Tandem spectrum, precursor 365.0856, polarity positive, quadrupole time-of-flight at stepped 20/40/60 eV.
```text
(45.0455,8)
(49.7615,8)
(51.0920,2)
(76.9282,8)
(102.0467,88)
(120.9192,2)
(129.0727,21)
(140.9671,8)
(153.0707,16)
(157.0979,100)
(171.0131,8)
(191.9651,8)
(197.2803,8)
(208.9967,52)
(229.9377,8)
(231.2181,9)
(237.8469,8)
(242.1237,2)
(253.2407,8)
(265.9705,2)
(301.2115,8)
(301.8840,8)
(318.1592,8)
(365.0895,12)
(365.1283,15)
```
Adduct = [M+H]+
Formula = C17H21BrN2O2
Rdbe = 8
Smiles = CCN1CC(C(=O)NC2(c3cccc(Br)c3)CCC2)CC1=O
